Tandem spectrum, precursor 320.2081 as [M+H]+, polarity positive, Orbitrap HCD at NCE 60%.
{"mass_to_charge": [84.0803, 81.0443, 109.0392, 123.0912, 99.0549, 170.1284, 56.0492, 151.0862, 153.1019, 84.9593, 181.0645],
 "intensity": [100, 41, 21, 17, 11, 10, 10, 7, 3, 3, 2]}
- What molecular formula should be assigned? C16H25N5O2
- SMILES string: CC(C)n1ccc(CC(=O)N2CCCC(N3CCNC3=O)C2)n1
